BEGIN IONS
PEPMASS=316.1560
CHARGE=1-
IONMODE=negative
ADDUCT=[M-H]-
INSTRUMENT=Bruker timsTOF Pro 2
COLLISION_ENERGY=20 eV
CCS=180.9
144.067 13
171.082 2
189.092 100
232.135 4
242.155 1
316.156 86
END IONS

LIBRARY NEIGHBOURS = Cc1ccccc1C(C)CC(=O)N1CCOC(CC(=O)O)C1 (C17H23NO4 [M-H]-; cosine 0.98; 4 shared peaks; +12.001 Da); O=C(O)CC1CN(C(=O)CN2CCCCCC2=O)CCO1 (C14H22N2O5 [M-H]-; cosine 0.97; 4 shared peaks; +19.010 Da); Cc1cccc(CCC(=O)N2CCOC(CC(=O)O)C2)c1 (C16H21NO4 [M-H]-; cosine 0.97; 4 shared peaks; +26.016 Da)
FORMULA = C18H23NO4
FRAGMENTS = 232.135 C14H18NO2-; 189.092 C12H13O2-; 144.067 C6H10NO3-
NAME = 2-{4-[2-(1,2,3,4-tetrahydronaphthalen-2-yl)acetyl]morpholin-2-yl}acetic acid
SMILES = O=C(O)CC1CN(C(=O)CC2CCc3ccccc3C2)CCO1
